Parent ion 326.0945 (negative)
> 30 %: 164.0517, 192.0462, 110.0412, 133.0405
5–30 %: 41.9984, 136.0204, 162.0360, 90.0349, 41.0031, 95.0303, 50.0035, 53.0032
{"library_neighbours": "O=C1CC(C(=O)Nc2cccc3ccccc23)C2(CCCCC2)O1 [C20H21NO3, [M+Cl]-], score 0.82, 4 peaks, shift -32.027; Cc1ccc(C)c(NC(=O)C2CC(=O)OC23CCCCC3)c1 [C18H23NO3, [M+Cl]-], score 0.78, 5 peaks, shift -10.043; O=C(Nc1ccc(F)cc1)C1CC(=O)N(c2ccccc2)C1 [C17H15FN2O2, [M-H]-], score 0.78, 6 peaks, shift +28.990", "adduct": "[M-H]-", "candidate_formulas": "C9H15F6N3O3 (0.0 ppm), C17H14FN3O3 (-0.4 ppm), C14H15F2N3O4 (-3.9 ppm); 31 CHNOPSFCl formulas within 5 ppm", "formula": "C17H14FN3O3", "diagnostic_ions": "41.9984 = cyanate", "smiles": "O=C(CCC(=O)Nc1noc2ccccc12)Nc1ccc(F)cc1", "instrument": "Orbitrap ID-X, MSn scans merged into one pseudo-MS2", "collision_energy": "merged NCE 15/20/40/60"}
